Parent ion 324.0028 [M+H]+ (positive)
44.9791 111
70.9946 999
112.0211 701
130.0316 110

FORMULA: C13H10ClN3OS2
GROUPS: thioether; benzene ring; thiazole; aryl chloride
SMILES: Cc1nc(CSc2nnc(-c3ccc(Cl)cc3)o2)cs1
INSTRUMENT: Orbitrap ID-X
COLLISION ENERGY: NCE 60%
